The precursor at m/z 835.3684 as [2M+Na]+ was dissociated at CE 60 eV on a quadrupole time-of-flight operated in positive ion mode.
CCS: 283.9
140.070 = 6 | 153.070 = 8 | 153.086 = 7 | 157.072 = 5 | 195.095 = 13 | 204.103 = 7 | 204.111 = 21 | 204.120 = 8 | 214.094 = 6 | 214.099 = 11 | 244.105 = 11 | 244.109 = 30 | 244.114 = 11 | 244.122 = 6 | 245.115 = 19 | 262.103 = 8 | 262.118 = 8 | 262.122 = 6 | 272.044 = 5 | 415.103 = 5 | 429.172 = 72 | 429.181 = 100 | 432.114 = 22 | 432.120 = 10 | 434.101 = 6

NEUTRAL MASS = 406.1893
FORMULA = C24H26N2O4
PRECURSOR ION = C48H52N4NaO8+
SMILES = NC(=O)Cc1ccc(C(=O)N2Cc3cc4c(cc3C3(CCCC3)C2)OCCO4)cc1
